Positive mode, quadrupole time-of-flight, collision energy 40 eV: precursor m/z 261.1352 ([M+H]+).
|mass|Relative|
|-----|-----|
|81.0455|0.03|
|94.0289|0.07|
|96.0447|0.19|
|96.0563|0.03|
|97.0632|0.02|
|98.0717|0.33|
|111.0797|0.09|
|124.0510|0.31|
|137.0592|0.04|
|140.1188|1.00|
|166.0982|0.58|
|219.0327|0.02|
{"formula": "C13H16N4O2", "smiles": "CCCc1cc(NC(=O)c2ncccc2O)n(C)n1"}
